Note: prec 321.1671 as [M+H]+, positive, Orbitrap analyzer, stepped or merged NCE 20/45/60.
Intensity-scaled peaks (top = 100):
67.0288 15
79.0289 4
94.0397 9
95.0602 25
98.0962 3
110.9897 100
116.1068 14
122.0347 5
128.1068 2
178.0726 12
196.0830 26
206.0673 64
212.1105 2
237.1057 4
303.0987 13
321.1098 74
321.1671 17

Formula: C14H20N6O3
Precursor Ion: C14H21N6O3+
Smiles: CCn1nnc2c(=O)n(CC(=O)N3CC(C)OC(C)C3)cnc21
